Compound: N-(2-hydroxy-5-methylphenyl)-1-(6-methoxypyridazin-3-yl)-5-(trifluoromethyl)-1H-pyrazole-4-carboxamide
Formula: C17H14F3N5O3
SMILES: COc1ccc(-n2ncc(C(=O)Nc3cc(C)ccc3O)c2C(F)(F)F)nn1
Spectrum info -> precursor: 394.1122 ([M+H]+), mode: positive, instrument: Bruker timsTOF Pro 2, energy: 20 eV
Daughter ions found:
271.0448	999
394.1127	569
374.1071	360
334.0948	355
